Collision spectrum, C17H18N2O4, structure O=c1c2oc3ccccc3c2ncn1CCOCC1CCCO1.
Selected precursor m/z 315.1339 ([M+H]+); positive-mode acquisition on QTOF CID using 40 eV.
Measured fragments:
104.0518[2.8]
114.0366[2.4]
132.0433[2.2]
137.0677[3.1]
144.0446[2.1]
169.0403[44.2]
170.0247[14.7] = C10H4NO2+
186.0551[2.1]
187.0514[12.4]
187.0575[2.8]
213.0666[100.0]
231.0780[2.3]
Ion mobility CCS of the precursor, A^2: 242.2
